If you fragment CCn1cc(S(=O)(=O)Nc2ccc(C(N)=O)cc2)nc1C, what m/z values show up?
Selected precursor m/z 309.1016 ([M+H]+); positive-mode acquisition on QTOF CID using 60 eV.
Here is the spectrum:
High (above 30% of base peak)	120.0451 [C7H6NO+]
Mid (5-30%)	80.0374 [C4H4N2+],92.0505 [C6H6N+],109.0773 [C6H9N2+]
Low (below 5%)	81.0465
Collision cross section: 239.7
